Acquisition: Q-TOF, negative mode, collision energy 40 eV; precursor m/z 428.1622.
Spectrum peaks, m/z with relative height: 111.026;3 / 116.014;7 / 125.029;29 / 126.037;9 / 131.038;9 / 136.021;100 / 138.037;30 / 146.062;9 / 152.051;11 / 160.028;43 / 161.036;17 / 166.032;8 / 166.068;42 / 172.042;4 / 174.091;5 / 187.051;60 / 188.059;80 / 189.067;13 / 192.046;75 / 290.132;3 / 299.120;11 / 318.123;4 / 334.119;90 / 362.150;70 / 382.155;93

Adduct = [M+HCOO]-
Candidate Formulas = C21H22FN3O3 (-1.4 ppm), C13H24ClF2N7O2 (-2.1 ppm), C13H27ClFN7OS (-7.9 ppm), C12H18F5N9 (+9.0 ppm); 82 CHNOPSFCl formulas within 10 ppm
Formula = C21H22FN3O3
Neutral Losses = CH2O2 (formic acid from the adduct) to 382.155
Smiles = O=C(CN1CCOc2cccc(F)c21)NCc1cccc(C(=O)NC2CC2)c1
